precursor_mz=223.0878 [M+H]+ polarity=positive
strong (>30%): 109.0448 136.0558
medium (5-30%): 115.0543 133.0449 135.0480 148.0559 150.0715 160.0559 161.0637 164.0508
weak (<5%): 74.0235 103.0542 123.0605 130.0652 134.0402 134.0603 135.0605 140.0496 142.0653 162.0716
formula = C11H11FN2O2
fragments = 136.0558 C8H7FN+; 133.0449 C9H6F+; 109.0448 C7H6F+
class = Indoles and derivatives
smiles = NC(Cc1c[nH]c2cc(F)ccc12)C(=O)O
name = 6-Fluoro-DL-tryptophan
instrument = Orbitrap ID-X
collision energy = NCE 60%
